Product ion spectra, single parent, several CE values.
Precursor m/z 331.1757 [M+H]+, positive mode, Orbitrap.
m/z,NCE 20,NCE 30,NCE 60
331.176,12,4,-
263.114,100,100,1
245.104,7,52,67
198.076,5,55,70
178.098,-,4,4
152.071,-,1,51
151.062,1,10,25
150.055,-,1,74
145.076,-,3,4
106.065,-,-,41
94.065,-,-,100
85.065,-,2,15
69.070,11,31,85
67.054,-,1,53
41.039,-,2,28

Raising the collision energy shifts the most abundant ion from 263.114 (C12H15N4O3+) to 94.065 (C6H8N+).
- Assign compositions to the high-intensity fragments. 263.114 C12H15N4O3+; 245.104 C12H13N4O2+; 152.071 C8H10NO2+; 150.055 C8H8NO2+; 106.065 C7H8N+; 94.065 C6H8N+; 85.065 C5H9O+; 69.070 C5H9+
- Which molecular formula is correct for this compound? C17H22N4O3
- Inferred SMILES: CC(C1CC1)n1nccc1NC(=O)c1coc(C2CCOCC2)n1
